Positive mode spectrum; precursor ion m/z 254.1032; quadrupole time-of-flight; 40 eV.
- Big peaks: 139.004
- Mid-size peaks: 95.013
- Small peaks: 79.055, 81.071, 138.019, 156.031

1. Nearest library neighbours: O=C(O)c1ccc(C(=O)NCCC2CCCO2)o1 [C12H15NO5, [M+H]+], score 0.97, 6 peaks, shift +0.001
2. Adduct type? [M+H]+
3. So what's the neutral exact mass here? 253.0950
4. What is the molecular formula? C12H15NO5
5. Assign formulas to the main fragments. 139.004 C6H3O4+, 95.013 C5H3O2+
6. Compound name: 5-{[(oxan-3-yl)methyl]carbamoyl}furan-2-carboxylic acid
7. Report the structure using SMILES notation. O=C(O)c1ccc(C(=O)NCC2CCCOC2)o1
